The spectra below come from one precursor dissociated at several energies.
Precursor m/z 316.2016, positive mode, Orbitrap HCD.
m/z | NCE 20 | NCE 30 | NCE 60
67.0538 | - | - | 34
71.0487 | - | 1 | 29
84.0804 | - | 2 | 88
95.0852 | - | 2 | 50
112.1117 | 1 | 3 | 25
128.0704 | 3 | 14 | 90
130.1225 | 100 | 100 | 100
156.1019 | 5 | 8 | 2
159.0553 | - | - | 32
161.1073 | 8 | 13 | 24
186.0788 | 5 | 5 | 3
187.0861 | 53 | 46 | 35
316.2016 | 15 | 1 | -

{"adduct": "[M+H]+", "fragments": "187.0861 C11H11N2O+, 161.1073 C10H13N2+, 159.0553 C9H7N2O+, 130.1225 C7H16NO+, 128.0704 C6H10NO2+, 112.1117 C7H14N+, 95.0852 C7H11+, 84.0804 C5H10N+", "formula": "C18H25N3O2", "smiles": "CCn1cc(NC(=O)N2CCCCC2CCO)c2ccccc21", "name": "N-(1-ethyl-1H-indol-3-yl)-2-(2-hydroxyethyl)piperidine-1-carboxamide"}
